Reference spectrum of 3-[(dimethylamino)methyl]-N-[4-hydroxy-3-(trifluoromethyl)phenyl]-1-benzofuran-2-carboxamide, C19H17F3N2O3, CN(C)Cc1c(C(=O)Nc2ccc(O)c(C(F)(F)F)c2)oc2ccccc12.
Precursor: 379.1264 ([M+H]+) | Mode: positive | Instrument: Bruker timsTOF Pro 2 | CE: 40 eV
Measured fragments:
1) (131.050,4)
2) (159.044,5)
3) (168.026,12)
4) (188.032,5)
5) (196.021,23)
6) (216.027,100)
7) (238.065,4)
8) (248.070,5)
9) (258.073,4)
10) (266.062,9)
11) (271.056,6)
12) (286.068,28)
13) (294.057,5)
14) (306.074,15)
15) (314.063,41)
16) (334.069,69)
